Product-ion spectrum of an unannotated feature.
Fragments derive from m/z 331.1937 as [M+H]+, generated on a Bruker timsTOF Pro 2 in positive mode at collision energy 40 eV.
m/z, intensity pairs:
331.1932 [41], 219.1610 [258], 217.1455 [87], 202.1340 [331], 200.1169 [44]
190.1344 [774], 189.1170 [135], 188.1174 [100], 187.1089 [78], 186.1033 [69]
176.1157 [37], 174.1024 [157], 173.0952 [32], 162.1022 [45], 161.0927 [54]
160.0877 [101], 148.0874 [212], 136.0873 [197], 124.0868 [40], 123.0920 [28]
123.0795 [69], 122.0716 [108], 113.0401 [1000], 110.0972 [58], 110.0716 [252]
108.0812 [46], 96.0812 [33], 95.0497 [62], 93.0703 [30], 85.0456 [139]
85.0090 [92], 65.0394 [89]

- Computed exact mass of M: 330.1856
- Parent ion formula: C18H24FN4O+
- The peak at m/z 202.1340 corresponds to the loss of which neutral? C6H8FNO
- Composition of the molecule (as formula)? C18H23FN4O
- Which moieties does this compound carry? amide, pyrrolidine
- Best-matching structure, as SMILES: O=C(C(F)=C1CCC1)N1CC(c2nc(C3CC3)n[nH]2)C(C2CC2)C1
